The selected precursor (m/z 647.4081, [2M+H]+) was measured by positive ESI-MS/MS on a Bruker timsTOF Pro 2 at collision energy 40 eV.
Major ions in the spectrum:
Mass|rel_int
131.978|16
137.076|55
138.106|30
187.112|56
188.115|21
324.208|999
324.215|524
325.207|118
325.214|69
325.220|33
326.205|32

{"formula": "C20H25N3O", "fragments": "324.208 C20H26N3O+; 187.112 C13H15O+", "smiles": "c1cn2c(n1)CCC(NC1CCCOc3cc4c(cc31)CCC4)C2"}
